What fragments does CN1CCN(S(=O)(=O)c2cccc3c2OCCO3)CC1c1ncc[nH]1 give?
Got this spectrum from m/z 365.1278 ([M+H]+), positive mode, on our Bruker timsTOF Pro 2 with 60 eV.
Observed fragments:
peak 69.046 I=48
peak 81.045 I=31
peak 82.054 I=119
peak 83.062 I=38
peak 96.069 I=72
peak 97.077 I=1000
peak 107.013 I=29
peak 122.072 I=28
Ion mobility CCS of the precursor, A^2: 179.2
